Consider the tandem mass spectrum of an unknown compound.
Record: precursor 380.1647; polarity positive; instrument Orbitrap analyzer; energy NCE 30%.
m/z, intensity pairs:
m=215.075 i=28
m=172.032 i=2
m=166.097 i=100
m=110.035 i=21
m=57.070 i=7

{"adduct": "[M+H]+", "neutral_mass": "379.1575", "precursor_ion": "C18H24ClFN5O+", "fragments": "215.075 C10H13ClFN2+; 166.097 C8H12N3O+; 110.035 C4H4N3O+; 57.070 C4H9+", "diagnostic_ions": "57.070 = butyl cation", "formula": "C18H23ClFN5O", "rdbe": "9", "groups": "aniline nitrogen; urea; benzene ring; piperazine; pyrazole; aryl fluoride; aryl chloride", "smiles": "CC(C)Cn1cc(NC(=O)N2CCN(c3ccc(F)cc3Cl)CC2)cn1"}
